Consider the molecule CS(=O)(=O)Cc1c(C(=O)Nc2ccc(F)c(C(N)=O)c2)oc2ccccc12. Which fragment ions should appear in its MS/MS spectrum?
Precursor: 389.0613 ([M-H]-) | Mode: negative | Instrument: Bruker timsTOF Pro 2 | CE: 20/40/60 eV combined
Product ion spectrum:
```
78.9852 (rel. int. 3) = CH3O2S-
117.0342 (rel. int. 3) = C8H5O-
119.0501 (rel. int. 3) = C8H7O-
130.0423 (rel. int. 16) = C9H6O-
143.0508 (rel. int. 2) = C10H7O-
145.0657 (rel. int. 81)
179.0261 (rel. int. 17) = C8H4FN2O2-
209.0277 (rel. int. 3) = C10H9O3S-
235.0070 (rel. int. 3) = C11H7O4S-
389.0606 (rel. int. 100) = C18H14FN2O5S-
```
Collision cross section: 204.0
